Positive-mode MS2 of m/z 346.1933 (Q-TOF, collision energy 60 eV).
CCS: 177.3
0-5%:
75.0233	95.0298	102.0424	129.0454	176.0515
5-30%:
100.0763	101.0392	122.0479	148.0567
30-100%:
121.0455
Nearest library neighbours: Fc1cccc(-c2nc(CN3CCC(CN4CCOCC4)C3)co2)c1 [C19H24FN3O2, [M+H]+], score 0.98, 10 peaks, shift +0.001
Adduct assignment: [M+H]+
Candidate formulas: C19H24FN3O2 (+2.2 ppm), C11H28FN5O4S (+4.1 ppm), C14H27N5O3S (+7.4 ppm); 40 CHNOPSFCl formulas within 10 ppm
Molecular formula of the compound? C19H24FN3O2
For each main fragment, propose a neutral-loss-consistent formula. 148.0567 C9H7FN+, 100.0763 C5H10NO+
Enter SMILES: Fc1ccc(-c2nc(CN3CCC(CN4CCOCC4)C3)co2)cc1
What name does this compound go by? 4-[(1-{[2-(4-fluorophenyl)-1,3-oxazol-4-yl]methyl}pyrrolidin-3-yl)methyl]morpholine
